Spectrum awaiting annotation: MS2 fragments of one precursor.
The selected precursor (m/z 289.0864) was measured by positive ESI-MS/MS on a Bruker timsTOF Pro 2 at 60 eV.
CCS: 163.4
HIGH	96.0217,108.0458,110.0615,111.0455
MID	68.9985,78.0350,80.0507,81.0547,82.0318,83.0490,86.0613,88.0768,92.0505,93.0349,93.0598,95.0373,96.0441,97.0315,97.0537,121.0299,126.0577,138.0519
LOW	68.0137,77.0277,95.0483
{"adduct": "[M+H]+", "fragments": "111.0455 C6H7O2+, 110.0615 C6H8NO+, 108.0458 C6H6NO+, 95.0373 C5H5NO+, 93.0349 C6H5O+", "formula": "C11H16N2O5S", "name": "N-(3-hydroxy-5-methoxyphenyl)morpholine-4-sulfonamide", "smiles": "COc1cc(O)cc(NS(=O)(=O)N2CCOCC2)c1"}
